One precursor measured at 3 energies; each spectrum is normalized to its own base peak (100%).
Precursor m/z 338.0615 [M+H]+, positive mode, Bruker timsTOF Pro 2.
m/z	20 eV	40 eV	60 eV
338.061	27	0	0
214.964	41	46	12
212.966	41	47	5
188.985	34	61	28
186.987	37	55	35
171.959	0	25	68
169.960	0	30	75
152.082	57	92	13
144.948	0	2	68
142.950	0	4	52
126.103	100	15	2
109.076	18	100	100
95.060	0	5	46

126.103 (C6H12N3+) rules the low-energy spectrum, and 109.076 (C6H9N2+) rules the high-energy one.
Q: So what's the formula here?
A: C13H16BrN5O
Q: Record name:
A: 1-(5-bromo-6-methylpyridin-2-yl)-3-[2-(1-methyl-1H-pyrazol-5-yl)ethyl]urea
Q: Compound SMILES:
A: Cc1nc(NC(=O)NCCc2ccnn2C)ccc1Br
